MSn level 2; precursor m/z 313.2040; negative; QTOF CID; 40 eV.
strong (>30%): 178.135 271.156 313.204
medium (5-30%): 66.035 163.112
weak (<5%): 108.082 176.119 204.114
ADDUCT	[M-H]-
FORMULA	C18H26N4O
GROUPS	amide, pyrazole
SMILES	CC(C)n1cccc1C(=O)Nc1cc(C2CCCCC2)nn1C
